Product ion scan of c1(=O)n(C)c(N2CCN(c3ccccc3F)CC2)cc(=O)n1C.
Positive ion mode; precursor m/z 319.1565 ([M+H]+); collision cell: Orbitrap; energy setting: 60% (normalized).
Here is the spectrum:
    56.050 [28] = C3H6N+
    68.049 [28] = C4H6N+
    72.044 [23]
    82.029 [55]
    83.060 [100] = C4H7N2+
    95.060 [17] = C5H7N2+
    96.044 [36]
    122.040 [45] = C7H5FN+
    125.071 [19]
    138.071 [52] = C8H9FN+
    182.093 [52] = C8H12N3O2+
